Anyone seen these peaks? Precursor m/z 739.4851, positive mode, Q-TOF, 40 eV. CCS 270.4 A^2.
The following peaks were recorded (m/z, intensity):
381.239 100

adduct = [2M+Na]+
formula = C19H30N6O
fragments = 381.239 C19H30N6NaO+
